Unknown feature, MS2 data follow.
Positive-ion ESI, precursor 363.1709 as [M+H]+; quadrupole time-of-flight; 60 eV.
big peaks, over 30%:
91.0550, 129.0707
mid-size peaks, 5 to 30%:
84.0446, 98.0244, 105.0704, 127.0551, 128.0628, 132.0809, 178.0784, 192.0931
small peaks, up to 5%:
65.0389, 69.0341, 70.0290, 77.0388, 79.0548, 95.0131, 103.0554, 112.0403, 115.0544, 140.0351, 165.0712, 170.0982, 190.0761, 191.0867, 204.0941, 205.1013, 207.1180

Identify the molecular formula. C22H22N2O3
Structure, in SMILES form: O=C1CC(CC(=O)N2CCc3ccccc3C2Cc2ccccc2)C(=O)N1
